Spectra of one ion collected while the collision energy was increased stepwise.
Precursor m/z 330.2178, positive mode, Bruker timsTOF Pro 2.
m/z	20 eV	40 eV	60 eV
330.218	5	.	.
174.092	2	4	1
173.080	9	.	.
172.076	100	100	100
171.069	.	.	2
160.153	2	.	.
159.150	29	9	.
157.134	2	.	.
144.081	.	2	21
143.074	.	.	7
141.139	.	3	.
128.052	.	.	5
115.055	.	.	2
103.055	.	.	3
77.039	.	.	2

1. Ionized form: [M+H]+
2. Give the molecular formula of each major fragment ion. 172.076 C11H10NO+, 159.150 C8H19N2O+, 144.081 C10H10N+
3. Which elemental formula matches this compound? C19H27N3O2
4. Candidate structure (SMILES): CCC(O)CN1CCN(Cc2ccc(O)c3nc(C)ccc23)CC1
